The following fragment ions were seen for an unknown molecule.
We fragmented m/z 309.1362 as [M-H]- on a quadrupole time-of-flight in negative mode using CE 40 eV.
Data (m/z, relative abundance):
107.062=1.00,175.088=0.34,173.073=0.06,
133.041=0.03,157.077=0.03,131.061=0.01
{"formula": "C17H18N4O2", "smiles": "Cc1ccc(NC(=O)C2(C(=O)Nc3ccc(C)nc3)CC2)cn1"}
